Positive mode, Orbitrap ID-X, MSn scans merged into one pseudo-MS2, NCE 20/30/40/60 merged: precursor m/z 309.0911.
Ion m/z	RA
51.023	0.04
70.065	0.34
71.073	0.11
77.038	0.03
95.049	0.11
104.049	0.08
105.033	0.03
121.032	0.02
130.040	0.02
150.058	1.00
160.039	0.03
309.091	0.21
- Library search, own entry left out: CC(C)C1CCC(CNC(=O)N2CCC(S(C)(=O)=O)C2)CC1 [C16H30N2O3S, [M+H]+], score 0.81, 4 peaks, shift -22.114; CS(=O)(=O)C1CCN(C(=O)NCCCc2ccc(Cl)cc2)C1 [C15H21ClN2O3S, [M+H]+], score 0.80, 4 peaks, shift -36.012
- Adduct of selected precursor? [M+H]+
- Assigned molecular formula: C14H16N2O4S
- Precursor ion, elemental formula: C14H17N2O4S+
- Do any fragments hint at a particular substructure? 77.038 = phenyl, 70.065 = pyrrolinium (proline/pyrrolidine immonium)
- Which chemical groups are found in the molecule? amide; sulfone; benzene ring; pyrrolidine
- Write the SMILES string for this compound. C1(S(C)(=O)=O)CCN(C(=O)Cc2noc3ccccc23)C1
- Known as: 2-(1,2-benzoxazol-3-yl)-1-(3-methanesulfonylpyrrolidin-1-yl)ethan-1-one
